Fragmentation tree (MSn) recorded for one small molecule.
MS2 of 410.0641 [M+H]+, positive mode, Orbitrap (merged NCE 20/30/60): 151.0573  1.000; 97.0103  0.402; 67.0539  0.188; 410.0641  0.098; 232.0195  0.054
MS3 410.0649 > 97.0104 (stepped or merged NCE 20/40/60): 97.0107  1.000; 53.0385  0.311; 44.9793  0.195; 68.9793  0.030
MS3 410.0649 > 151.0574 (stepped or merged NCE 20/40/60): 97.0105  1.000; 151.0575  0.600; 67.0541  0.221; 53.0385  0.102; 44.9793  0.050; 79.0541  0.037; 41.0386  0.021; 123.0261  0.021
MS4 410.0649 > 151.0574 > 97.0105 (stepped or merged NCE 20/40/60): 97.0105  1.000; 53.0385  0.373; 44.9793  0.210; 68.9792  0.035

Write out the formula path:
C19H21ClNO3S2+ -(C14H16ClNO3S)-> C5H5S+
C19H21ClNO3S2+ -(C10H10ClNO3S)-> C9H11S+ -(C4H6)-> C5H5S+
{"formula": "C19H20ClNO3S2", "smiles": "O=C(N1CC(S(=O)(=O)c2ccc(Cl)cc2)C1)C1(c2cccs2)CCCC1"}
